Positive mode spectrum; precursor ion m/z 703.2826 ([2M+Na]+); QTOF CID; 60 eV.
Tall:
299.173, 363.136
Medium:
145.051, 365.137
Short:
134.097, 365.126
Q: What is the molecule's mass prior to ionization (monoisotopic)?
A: 340.1457
Q: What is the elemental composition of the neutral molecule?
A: C16H24N2O4S
Q: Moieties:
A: amide; sulfone; pyridine
Q: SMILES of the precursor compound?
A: c1c(CS(=O)(=O)CC(=O)N(C)C2CCCCC2)ccn(C)c1=O
